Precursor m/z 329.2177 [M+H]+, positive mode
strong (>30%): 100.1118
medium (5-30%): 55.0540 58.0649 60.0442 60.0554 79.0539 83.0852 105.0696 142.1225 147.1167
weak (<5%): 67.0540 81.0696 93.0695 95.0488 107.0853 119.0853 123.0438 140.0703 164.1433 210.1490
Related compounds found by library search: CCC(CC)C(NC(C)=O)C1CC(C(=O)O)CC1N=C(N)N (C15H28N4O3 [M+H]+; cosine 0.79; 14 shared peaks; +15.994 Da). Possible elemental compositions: C10H29ClN8O2 (+0.7 ppm), C13H30F2N4OS (-1.3 ppm), C15H28N4O4 (-1.9 ppm), C16H29FN4S (+2.2 ppm), C15H31ClF2N2O (+3.4 ppm); 7 CHNOPSFCl formulas within 5 ppm. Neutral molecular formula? C15H28N4O4. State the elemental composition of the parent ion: C15H29N4O4+. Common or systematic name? Peramivir. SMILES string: CCC(CC)C(NC(C)=O)C1C(N=C(N)N)CC(C(=O)O)C1O. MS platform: Orbitrap ID-X. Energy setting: NCE 60.
